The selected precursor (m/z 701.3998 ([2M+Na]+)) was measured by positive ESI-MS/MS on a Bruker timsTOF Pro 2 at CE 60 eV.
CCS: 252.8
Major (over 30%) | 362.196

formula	C19H25N5O
precursor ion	C38H50N10NaO2+
fragments	362.196 C19H25N5NaO+
